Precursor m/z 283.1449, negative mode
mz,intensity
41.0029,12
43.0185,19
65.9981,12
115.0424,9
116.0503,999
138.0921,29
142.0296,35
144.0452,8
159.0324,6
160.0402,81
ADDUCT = [M-H]-
NEUTRAL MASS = 284.1525
CANDIDATE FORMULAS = C17H20N2O2 (-1.1 ppm), C14H24ClF3 (+1.1 ppm), C9H24N4O4S (+1.2 ppm), C12H20F4N2O (+3.5 ppm), C10H17FN8O (+4.4 ppm); 12 CHNOPSFCl formulas within 5 ppm
FORMULA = C17H20N2O2
FRAGMENTS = 160.0402 C9H6NO2-, 142.0296 C9H4NO-, 116.0503 C8H6N-
SMILES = CN1C2CCC1CC(OC(=O)c1c[nH]c3ccccc13)C2
NAME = tropisetron
INSTRUMENT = Orbitrap ID-X
COLLISION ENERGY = NCE 60
